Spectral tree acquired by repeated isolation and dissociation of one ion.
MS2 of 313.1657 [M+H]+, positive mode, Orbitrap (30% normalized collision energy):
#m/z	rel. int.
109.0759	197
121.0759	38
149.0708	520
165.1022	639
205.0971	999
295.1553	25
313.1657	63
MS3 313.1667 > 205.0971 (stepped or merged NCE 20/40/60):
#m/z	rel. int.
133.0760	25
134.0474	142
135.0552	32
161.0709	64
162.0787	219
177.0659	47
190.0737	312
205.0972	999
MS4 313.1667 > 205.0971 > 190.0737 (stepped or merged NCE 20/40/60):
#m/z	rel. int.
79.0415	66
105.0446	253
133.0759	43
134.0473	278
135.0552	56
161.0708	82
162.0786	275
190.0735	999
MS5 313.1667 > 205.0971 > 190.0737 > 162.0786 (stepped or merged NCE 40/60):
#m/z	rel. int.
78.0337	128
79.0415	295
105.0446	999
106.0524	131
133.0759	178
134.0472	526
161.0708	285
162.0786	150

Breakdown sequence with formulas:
C17H21N4O2+ -(C6H8N2)-> C11H13N2O2+ -(CH3)-> C10H10N2O2+ -(CO)-> C9H10N2O+
What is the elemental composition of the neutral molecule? C17H20N4O2
Resolved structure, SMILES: COc1cnc2c(c1)CCCN2C(=O)C1CC1c1ccnn1C
